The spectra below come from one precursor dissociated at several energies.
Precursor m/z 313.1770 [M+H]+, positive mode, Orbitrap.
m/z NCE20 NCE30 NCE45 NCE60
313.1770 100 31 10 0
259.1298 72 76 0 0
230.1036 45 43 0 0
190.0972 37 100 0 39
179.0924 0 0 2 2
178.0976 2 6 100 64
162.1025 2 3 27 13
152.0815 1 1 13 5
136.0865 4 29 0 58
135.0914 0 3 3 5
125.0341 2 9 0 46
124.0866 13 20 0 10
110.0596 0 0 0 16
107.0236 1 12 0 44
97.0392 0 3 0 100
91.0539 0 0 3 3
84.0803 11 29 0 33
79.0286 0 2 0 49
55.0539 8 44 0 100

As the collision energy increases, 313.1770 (C16H21N6O+) gives way to 55.0539 (C4H7+) as the dominant ion.
For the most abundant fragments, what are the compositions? 259.1298 C12H15N6O+; 190.0972 C10H12N3O+; 178.0976 C9H12N3O+; 162.1025 C9H12N3+; 152.0815 C7H10N3O+; 136.0865 C7H10N3+; 124.0866 C6H10N3+; 110.0596 C6H8NO+. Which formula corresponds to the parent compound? C16H20N6O. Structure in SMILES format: O=C(c1cnccn1)N1CCCCC1c1nncn1CC1CC1. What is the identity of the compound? 2-{2-[4-(CYCLOPROPYLMETHYL)-4H-1,2,4-TRIAZOL-3-YL]PIPERIDINE-1-CARBONYL}PYRAZINE.
